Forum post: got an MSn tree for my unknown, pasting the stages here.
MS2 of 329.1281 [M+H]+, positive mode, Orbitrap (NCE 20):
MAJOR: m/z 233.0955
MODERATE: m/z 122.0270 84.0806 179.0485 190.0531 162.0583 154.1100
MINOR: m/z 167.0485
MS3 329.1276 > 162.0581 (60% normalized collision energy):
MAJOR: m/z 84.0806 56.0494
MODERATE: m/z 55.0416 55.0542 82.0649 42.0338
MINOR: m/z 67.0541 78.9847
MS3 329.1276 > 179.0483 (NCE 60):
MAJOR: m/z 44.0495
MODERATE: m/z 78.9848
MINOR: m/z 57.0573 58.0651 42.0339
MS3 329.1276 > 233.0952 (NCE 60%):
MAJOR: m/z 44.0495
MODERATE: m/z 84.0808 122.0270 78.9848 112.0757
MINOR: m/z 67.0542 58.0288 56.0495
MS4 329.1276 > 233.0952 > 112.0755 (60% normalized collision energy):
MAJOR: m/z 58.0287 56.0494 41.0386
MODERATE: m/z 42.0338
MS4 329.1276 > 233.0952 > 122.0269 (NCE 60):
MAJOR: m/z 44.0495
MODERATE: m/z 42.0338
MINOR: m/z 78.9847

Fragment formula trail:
C13H21N4O4S+ -(C8H10N2O)-> C5H11N2O3S+
C13H21N4O4S+ -(C4H4N2O)-> C9H17N2O3S+ -(C3H7NO2S)-> C6H10NO+
C13H21N4O4S+ -(C4H4N2O)-> C9H17N2O3S+ -(C6H9NO)-> C3H8NO2S+
Q: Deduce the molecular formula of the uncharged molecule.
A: C13H20N4O4S
Q: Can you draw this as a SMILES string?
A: C(C(=O)N1CCCC(Oc2cccnn2)C1)N(C)S(C)(=O)=O
